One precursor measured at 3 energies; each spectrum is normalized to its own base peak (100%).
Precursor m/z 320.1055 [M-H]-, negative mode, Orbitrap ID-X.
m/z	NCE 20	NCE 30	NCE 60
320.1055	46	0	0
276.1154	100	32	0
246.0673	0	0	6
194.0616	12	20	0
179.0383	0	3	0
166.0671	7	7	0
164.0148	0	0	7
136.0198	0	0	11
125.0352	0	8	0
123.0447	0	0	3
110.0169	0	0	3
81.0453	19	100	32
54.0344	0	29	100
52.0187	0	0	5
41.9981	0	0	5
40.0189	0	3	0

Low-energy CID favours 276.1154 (C14H15FN3O2-), whereas high-energy CID favours 54.0344 (C3H4N-).
fragments	276.1154 C14H15FN3O2-, 81.0453 C4H5N2-, 54.0344 C3H4N-
formula	C15H16FN3O4
smiles	COc1ccc(C(C)NC(=O)c2c(C(=O)O)cnn2C)cc1F
